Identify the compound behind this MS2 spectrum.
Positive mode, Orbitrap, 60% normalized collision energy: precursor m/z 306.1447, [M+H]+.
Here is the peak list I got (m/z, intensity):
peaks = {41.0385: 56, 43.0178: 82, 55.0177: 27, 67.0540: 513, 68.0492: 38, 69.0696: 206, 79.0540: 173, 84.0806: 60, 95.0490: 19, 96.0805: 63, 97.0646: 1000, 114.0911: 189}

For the [M+H]+ case the neutral comes to 306.1447 - 1.0073 = 305.1374 Da.
We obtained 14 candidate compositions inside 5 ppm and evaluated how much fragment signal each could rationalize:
C13H21F2N3OS +0.3 ppm, 100%
C15H19N3O4 -0.4 ppm, 100%
C10H20ClN7O2 +2.4 ppm, 100%
C9H20N7O3P +2.9 ppm, 100%
C12H20FN3O5 -4.2 ppm, 100%
Tie-break: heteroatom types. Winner C15H19N3O4 (-0.4 ppm, RDBE 8); runner-up C10H20ClN7O2 needs more element kinds.
Diagnostic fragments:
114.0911 C6H12NO+, loss of C9H8N2O3
97.0646 C6H9O+, loss of C9H11N3O3
79.0540 C6H7+, loss of C9H13N3O4
69.0696 C5H9+, loss of C10H11N3O4
67.0540 C5H7+, loss of C10H13N3O4
Substructures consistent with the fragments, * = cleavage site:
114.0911 *C(N)C1CCOCC1
97.0646 *C(*)C1CCOCC1
Final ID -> NC(C(=O)Nc1ccc2c(c1)OCC(=O)N2)C1CCOCC1 | C15H19N3O4
Stereochemistry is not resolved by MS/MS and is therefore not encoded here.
